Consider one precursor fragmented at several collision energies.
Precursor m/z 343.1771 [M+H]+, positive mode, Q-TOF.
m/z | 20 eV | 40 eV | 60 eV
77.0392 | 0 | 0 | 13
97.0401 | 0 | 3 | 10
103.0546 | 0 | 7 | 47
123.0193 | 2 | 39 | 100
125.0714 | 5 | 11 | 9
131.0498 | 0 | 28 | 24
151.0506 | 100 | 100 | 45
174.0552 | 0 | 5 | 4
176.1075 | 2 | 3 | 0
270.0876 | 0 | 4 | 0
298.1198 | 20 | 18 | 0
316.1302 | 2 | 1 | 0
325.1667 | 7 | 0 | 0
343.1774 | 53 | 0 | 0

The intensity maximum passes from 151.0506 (C7H7N2O2+) at low energy to 123.0193 (C5H3N2O2+) at high energy.
1. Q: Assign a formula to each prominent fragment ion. 298.1198 C16H16N3O3+; 151.0506 C7H7N2O2+; 131.0498 C9H7O+; 125.0714 C6H9N2O+; 123.0193 C5H3N2O2+; 103.0546 C8H7+; 97.0401 C4H5N2O+; 77.0392 C6H5+
2. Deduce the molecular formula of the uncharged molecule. C18H22N4O3
3. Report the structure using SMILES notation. C1CCn2ncc(C(=O)NCCc3cccc(C(=O)N(C)C)c3)c2O1
